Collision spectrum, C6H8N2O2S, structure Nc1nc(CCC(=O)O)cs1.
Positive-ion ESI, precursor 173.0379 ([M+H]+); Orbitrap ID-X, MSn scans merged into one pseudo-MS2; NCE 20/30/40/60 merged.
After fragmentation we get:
[43.0291, 3.6] / [44.9793, 38.1] / [67.0415, 3.1] / [69.0446, 7.1] / [70.9949, 43.8] / [85.0105, 26.9] / [86.0058, 8.3] / [100.0215, 5.2] / [113.0167, 53.9] / [127.0323, 76.7] / [155.0272, 100.0] / [173.0377, 18.4]
